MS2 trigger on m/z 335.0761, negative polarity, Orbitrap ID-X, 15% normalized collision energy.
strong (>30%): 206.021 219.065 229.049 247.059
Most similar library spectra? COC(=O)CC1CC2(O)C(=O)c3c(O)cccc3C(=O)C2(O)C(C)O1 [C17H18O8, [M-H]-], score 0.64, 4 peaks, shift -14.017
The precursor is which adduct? [M-H]-
Monoisotopic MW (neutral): 336.0845
Which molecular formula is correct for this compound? C16H16O8
Proposed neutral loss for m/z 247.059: C3H4O3
Based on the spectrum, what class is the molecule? Naphthopyrans / Naphthopyranones
Proposed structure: CC1OC(CC(=O)O)CC2(O)C(=O)c3cccc(O)c3C(=O)C12O
Best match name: Nanaomycin F
